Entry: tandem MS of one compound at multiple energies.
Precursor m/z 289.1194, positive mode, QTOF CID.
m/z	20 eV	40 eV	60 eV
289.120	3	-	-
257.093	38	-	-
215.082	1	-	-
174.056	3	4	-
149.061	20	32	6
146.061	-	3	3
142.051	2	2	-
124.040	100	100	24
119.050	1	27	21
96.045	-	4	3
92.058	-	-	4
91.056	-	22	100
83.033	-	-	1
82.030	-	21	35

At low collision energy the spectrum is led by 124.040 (C6H6NO2+); at high energy, 91.056 (C7H7+) takes over.
1. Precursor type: [M+H]+
2. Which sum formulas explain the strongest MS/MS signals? 257.093 C14H13N2O3+; 149.061 C9H9O2+; 124.040 C6H6NO2+; 119.050 C8H7O+; 91.056 C7H7+; 82.030 C4H4NO+
3. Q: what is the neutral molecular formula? C15H16N2O4
4. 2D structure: COC(=O)c1ccccc1CNC(=O)c1nc(C)oc1C
5. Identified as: methyl 2-{[(2,5-dimethyl-1,3-oxazol-4-yl)formamido]methyl}benzoate
